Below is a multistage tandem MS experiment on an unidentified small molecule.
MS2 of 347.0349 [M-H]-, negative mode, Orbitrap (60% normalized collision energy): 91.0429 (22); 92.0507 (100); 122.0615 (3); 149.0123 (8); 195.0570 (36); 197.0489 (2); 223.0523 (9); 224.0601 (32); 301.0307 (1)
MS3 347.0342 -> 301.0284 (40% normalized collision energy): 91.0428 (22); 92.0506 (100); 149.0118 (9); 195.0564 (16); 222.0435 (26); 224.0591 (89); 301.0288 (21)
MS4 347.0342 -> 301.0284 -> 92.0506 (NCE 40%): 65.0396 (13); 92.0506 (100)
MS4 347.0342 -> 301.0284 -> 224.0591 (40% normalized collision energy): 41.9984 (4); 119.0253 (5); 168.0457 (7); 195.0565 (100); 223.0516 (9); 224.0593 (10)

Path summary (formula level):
C15H11N2O6S- -(CH2O2)-> C14H9N2O4S- -(C8H3NO4S)-> C6H6N-
Formula: C15H12N2O6S
Smiles: Cn1c(=O)oc2cc(S(=O)(=O)Nc3ccccc3C(=O)O)ccc21
